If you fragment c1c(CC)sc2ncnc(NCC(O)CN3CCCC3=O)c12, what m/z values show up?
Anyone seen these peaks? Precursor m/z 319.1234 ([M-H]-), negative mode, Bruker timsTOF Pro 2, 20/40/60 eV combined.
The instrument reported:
dominant, >30%: [162.013 [C7H4N3S-], 178.044 [C8H8N3S-], 192.060 [C9H10N3S-], 220.056 [C10H10N3OS-], 319.124 [C15H19N4O2S-]]
intermediate, 5-30%: [163.021, 163.033 [C8H7N2S-], 176.028 [C8H6N3S-], 177.037]
minor, <5%: [84.045 [C4H6NO-], 126.056 [C6H8NO2-], 136.023]
Collision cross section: 179.5
